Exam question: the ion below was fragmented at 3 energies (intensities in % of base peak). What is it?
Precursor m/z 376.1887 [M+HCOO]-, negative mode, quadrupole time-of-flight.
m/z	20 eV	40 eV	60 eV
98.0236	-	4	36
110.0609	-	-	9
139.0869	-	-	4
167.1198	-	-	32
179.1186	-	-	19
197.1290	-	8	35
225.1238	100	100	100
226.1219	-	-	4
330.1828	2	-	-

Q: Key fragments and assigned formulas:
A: 225.1238 C11H17N2O3-; 197.1290 C10H17N2O2-; 179.1186 C10H15N2O-; 167.1198 C9H15N2O-; 98.0236 C4H4NO2-
Q: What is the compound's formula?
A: C18H25N3O3
Q: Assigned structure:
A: C1C(=O)N(c2ccccc2)CC1C(=O)NCCCN1CCOCC1
Q: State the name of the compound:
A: N-[3-(morpholin-4-yl)propyl]-5-oxo-1-phenylpyrrolidine-3-carboxamide
